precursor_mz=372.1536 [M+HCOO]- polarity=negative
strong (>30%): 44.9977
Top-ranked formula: C16H20F3N3O. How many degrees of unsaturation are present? 7. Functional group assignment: amide; primary amine; secondary amine; benzene ring; piperidine; pyrrolidine; trifluoromethyl. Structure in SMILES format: NCCc1ccc(C(=O)NCC23CNCC2(C(F)(F)F)C3)cc1. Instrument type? Orbitrap ID-X. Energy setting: 20% (normalized).
